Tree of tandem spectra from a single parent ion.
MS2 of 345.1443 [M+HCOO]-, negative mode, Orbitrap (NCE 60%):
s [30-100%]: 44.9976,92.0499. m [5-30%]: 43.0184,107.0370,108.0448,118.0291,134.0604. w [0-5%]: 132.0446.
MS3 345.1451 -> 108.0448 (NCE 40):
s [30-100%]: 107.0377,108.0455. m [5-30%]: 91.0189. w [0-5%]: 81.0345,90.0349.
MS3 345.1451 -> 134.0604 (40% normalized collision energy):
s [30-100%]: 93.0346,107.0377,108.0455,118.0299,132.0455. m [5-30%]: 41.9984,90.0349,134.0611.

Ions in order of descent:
C18H21N2O5- -(C12H15NO4)-> C6H6NO-
C18H21N2O5- -(C10H13NO4)-> C8H8NO-
Formula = C17H20N2O3
Smiles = CCOCCOc1ccccc1NC(=O)Nc1ccccc1
